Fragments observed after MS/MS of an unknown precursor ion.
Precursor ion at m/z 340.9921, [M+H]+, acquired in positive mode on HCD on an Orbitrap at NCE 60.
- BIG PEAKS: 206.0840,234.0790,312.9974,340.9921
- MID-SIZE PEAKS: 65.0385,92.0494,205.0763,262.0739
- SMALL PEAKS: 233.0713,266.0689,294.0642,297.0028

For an [M+H]+ ion, the uncharged species has mass 340.9921 - 1.0073 = 339.9848 Da.
The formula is C16H9BrN2O2 (+0.2 ppm, RDBE 13).
Peak-by-peak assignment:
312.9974 C15H10BrN2O+, loss of carbon monoxide (CO)
297.0028 C15H10BrN2+, loss of CO2
262.0739 C16H10N2O2+, loss of a bromine radical (Br)
234.0790 C15H10N2O+, loss of CBrO
233.0713 C15H9N2O+, loss of CHBrO
Fragment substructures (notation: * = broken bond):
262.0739 *c1ccc2oc(=O)c(-c3nc4ccccc4[nH]3)cc2c1
Answer: C16H9BrN2O2, c1cccc2[nH]c(-c3cc4cc(Br)ccc4oc3=O)nc12
